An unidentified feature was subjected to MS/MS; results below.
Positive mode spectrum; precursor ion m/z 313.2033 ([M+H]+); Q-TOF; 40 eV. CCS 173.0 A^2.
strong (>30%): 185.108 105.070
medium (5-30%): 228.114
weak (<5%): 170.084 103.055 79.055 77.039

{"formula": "C18H24N4O", "smiles": "CN(C(=O)NCc1nccn1CCc1ccccc1)C1CCC1"}
